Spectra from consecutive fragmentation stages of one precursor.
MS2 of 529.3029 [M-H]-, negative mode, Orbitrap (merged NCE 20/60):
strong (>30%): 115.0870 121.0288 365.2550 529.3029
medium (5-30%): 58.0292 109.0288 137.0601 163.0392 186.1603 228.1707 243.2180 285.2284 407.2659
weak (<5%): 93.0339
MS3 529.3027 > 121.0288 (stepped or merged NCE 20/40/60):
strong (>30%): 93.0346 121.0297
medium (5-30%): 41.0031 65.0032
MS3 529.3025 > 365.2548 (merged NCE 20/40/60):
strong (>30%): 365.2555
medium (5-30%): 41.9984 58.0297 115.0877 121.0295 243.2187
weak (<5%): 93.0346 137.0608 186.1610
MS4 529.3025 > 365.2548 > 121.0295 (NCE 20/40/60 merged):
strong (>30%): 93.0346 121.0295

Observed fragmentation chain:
C28H41N4O6- -(C21H36N4O4)-> C7H5O2-
C28H41N4O6- -(C9H8O3)-> C19H33N4O3- -(C12H28N4O)-> C7H5O2-
formula	C28H42N4O6
name	Kukoamine B
smiles	NCCCN(CCCCNCCCNC(=O)CCc1ccc(O)c(O)c1)C(=O)CCc1ccc(O)c(O)c1
